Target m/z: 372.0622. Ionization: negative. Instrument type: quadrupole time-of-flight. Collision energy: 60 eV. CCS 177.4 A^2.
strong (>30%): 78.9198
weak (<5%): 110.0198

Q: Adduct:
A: [M-H]-
Q: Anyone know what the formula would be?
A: C16H21BrFNO3
Q: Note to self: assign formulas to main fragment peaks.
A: 78.9198 Br-
Q: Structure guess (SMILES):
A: OCC1(NC(=O)c2cc(F)ccc2Br)CC(OCC)C1(C)C
Q: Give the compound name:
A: 2-bromo-N-[3-ethoxy-1-(hydroxymethyl)-2,2-dimethylcyclobutyl]-5-fluorobenzamide
